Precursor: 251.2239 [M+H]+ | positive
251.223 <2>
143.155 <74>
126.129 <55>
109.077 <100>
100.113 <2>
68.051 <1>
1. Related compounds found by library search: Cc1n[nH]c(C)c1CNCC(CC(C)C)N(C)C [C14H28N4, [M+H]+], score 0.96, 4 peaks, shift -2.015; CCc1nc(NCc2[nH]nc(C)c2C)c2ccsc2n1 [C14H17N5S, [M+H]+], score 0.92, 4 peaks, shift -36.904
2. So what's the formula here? C14H26N4
3. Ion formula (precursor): C14H27N4+
4. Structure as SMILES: Cc1n[nH]c(C)c1CNCCN1CCCC(C)C1
5. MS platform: Bruker timsTOF Pro 2
6. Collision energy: stepped 20/40/60 eV
